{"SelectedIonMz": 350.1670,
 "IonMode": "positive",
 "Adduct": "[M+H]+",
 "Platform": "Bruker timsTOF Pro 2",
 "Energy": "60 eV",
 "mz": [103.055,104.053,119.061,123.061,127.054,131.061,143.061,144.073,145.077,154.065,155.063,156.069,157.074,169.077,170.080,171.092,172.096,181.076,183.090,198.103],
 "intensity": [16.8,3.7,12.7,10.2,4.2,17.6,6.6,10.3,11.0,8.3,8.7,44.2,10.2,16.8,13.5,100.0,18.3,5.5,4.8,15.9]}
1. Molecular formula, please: C21H20FN3O
2. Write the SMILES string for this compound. CC(C(=O)N1CC=C(c2c[nH]c3ncccc23)CC1)c1cccc(F)c1
